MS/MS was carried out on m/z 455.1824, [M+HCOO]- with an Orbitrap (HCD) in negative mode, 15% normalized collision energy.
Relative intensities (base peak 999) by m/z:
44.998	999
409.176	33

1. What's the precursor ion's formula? C24H27N2O7-
2. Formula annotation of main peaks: 409.176 C23H25N2O5-
3. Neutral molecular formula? C23H26N2O5
4. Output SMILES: C1CC(C(N)=O)CCN1C(=O)Cc1c(C)c2cc3c(C)c(C)oc3c(C)c2oc1=O
